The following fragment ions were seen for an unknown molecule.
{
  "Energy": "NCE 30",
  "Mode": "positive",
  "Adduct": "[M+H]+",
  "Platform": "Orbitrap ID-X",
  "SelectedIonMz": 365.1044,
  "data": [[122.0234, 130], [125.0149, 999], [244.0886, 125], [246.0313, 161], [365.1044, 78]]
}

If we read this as [M+H]+, the neutral should be 365.1044 - 1.0073 = 364.0971 Da.
Of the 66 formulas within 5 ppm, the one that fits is C21H17ClN2O2 (-2.0 ppm, RDBE 14).
Fragment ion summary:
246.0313 C13H9ClNO2+, loss of C8H9N
125.0149 C7H6Cl+, loss of C14H12N2O2; chlorobenzyl
122.0234 C6H4NO2+, loss of C15H14ClN
Matched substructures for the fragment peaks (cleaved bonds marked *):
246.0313 *C(=O)c1ccc(=O)n(Cc2ccccc2Cl)c1
125.0149 *Cc1ccccc1Cl
122.0234 *C(=O)c1ccc(=O)n(*)c1
Annotation: O=C(c1ccc(=O)n(Cc2ccccc2Cl)c1)N1CCc2ccccc21, C21H17ClN2O2
